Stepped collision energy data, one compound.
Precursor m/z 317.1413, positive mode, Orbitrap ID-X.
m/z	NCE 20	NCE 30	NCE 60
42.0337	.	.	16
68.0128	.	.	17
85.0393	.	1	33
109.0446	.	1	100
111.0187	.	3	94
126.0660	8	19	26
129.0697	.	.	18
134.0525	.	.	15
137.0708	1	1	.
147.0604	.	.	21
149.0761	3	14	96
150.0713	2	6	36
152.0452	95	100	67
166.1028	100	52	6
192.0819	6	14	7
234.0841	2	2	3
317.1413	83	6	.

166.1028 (C10H13FN+) dominates at low energy and 109.0446 (C7H6F+) at high energy.
What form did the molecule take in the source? [M+H]+. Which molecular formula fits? C16H17FN4O2. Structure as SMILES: COc1cc(NC(=O)N2CCc3cccc(F)c3C2C)ncn1.
